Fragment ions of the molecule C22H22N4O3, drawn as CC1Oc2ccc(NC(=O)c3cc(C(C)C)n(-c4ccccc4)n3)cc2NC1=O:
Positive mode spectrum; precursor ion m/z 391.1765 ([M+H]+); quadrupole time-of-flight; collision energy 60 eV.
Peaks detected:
  77.0392 / 17 = C6H5+
  104.0500 / 13 = C7H6N+
  116.0502 / 37 = C8H6N+
  143.0619 / 39 = C9H7N2+
  155.0609 / 20 = C10H7N2+
  169.0765 / 15 = C11H9N2+
  197.0714 / 8 = C12H9N2O+
  213.1028 / 100 = C13H13N2O+
Collision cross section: 208.0
